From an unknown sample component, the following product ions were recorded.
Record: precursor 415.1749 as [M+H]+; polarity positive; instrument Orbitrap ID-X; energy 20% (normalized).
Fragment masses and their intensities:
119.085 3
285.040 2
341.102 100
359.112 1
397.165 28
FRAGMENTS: 397.165 C23H25O6+; 341.102 C19H17O6+
NEUTRAL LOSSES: H2O (water) to 397.165
FORMULA: C23H26O7
NP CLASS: Shikimates and Phenylpropanoids; Xanthones
SMILES: CC(C)=CCc1c(O)cc2oc3cc(O)c(O)c(CCC(C)(C)O)c3c(=O)c2c1O
NAME: Garcinone C
MAIN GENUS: Garcinia
